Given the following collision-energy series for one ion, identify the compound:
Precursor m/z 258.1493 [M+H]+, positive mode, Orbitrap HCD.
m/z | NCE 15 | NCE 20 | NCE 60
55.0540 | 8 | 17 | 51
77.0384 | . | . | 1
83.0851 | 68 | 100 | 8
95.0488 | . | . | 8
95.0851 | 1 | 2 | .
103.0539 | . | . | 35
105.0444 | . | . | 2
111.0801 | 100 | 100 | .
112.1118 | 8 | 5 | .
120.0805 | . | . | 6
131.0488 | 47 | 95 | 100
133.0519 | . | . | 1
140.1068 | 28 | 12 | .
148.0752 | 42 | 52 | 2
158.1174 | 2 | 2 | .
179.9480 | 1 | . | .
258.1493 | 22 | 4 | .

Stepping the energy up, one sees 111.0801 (C7H11O+) lose its lead to 131.0488 (C9H7O+).
1. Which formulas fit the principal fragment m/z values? 148.0752 C9H10NO+, 140.1068 C8H14NO+, 131.0488 C9H7O+, 111.0801 C7H11O+, 103.0539 C8H7+, 83.0851 C6H11+, 55.0540 C4H7+
2. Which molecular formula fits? C16H19NO2
3. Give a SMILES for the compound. CC1(C)CC(C(=O)NCc2coc3ccccc23)C1
